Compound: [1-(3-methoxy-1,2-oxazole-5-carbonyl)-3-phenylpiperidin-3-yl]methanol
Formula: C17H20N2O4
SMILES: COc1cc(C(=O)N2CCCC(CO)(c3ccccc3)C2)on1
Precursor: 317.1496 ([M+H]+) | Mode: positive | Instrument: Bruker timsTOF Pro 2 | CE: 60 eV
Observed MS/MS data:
[91.0552; 999 (C7H7+) | 115.0551; 58 (C9H7+) | 126.0194; 94 (C5H4NO3+) | 127.0546; 27 (C10H7+) | 128.0630; 109 (C10H8+) | 129.0700; 78 (C10H9+) | 141.0707; 32 (C11H9+) | 172.1128; 28 (C12H14N+)]
